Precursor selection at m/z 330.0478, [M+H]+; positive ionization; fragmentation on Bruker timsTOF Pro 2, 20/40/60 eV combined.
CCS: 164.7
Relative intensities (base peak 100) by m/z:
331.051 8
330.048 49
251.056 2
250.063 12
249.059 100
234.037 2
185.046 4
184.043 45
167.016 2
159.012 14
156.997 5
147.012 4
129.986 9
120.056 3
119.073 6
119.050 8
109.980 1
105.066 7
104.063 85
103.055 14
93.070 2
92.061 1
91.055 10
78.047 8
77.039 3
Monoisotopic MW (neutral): 329.0401
Annotated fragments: 249.059 C13H11ClFN2+; 184.043 C8H10NO2S+; 159.012 C6H5ClFN2+; 156.997 C6H3ClFN2+; 129.986 C5H2ClFN+; 119.073 C8H9N+; 103.055 C8H7+; 91.055 C7H7+
Annotation, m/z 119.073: C8H9N+
Top-ranked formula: C13H13ClFN3O2S
Translate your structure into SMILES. c1nc(NCc2ccc(CS(N)(=O)=O)cc2)c(F)cc1Cl
